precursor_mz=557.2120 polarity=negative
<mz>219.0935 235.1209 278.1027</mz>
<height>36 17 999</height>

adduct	[2M-H]-
neutral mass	279.1107
formula	C14H17NO5
instrument	Bruker timsTOF Pro 2
collision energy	20 eV
ccs	232.4
